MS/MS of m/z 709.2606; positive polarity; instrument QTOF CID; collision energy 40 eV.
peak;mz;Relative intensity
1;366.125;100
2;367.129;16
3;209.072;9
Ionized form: [2M+Na]+. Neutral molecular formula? C18H21N3O2S. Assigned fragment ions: 209.072 C8H14N2NaOS+. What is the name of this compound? 6-methyl-2-[4-(pyrrolidine-1-carbonyl)-1,3-thiazolidine-3-carbonyl]-1H-indole. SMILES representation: O=C(C1CSCN1C(=O)c1cc2ccc(C)cc2[nH]1)N1CCCC1.
